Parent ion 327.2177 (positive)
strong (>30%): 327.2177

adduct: [M+H]+
neutral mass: 326.2107
formula: C19H26N4O
instrument: Orbitrap ID-X
collision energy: NCE 20%
